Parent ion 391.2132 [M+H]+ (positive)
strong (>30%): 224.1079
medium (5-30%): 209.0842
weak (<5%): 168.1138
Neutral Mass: 390.2056
Formula: C23H26N4O2
Fragments: 224.1079 C15H14NO+, 209.0842 C12H9N4+
Smiles: C(C1CN(C(=O)c2ccccc2Nc2cccc(C)c2C)CCO1)n1cccn1
Instrument: Bruker timsTOF Pro 2
Collision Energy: 40 eV
Ccs: 185.2
